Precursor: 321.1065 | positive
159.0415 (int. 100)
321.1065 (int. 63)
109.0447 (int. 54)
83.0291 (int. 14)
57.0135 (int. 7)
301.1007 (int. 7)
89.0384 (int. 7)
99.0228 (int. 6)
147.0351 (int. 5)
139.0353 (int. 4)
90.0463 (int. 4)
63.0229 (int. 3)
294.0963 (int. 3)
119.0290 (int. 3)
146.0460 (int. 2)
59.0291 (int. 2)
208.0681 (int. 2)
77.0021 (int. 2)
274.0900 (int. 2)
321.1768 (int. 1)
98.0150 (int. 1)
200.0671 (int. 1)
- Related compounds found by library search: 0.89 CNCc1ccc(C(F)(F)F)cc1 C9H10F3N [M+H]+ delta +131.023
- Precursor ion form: [M+H]+
- What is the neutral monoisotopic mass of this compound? 320.0997
- Formulas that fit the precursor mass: C10H16F4N2O5 (-1.0 ppm), C14H19F2O4P (+1.0 ppm), C14H11F3N6 (-1.6 ppm), C19H16N2OS (+2.8 ppm), C12H20ClF3O4 (-3.1 ppm); 33 CHNOPSFCl formulas within 5 ppm
- Provide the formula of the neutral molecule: C14H11F3N6
- Proposed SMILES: FC(F)(F)c1cccc(CNc2cc(-n3cncn3)ncn2)c1
- Record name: 6-(1H-1,2,4-triazol-1-yl)-N-{[3-(trifluoromethyl)phenyl]methyl}pyrimidin-4-amine
- Which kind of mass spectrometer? Orbitrap ID-X, MSn scans merged into one pseudo-MS2
- CE: merged NCE 20/30/40/45/60
